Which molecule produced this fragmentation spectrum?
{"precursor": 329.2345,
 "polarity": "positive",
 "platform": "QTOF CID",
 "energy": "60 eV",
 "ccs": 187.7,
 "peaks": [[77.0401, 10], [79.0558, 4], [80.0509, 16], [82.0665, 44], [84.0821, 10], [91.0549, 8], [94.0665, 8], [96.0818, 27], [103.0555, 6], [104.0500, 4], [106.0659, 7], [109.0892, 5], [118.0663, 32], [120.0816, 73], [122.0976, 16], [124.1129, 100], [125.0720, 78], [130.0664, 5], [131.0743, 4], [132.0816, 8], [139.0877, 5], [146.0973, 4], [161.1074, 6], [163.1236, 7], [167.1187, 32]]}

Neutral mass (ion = [M+H]+): 329.2345 - 1.0073 = 328.2272 Da.
Searched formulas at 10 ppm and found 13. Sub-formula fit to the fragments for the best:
C16H29FN4O2 -0.7 ppm, 88%
C17H33N2O2P -2.3 ppm, 88%
C19H28N4O +2.8 ppm, 100%
C16H32N4OS -7.5 ppm, 87%
Of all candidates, C19H28N4O explains the product ions best (+2.8 ppm, RDBE 8).
Reading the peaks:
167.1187 C9H15N2O+, loss of C10H14N2
125.0720 C6H9N2O+, loss of C13H20N2
124.1129 C8H14N+, loss of C11H15N3O
120.0816 C8H10N+, loss of C11H19N3O
82.0665 C5H8N+, loss of C14H21N3O
Matched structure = 4-phenyl-N-[1-(prop-2-en-1-yl)piperidin-4-yl]piperazine-1-carboxamide, C19H28N4O, C=CCN1CCC(NC(=O)N2CCN(c3ccccc3)CC2)CC1
